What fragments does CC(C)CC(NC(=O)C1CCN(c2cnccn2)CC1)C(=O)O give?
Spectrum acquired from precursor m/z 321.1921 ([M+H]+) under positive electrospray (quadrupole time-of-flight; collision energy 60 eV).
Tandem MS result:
S [>30%]: 92.050; 108.056
M [5-30%]: 65.039; 79.029; 81.045; 107.060; 120.044; 134.072
CCS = 176.2
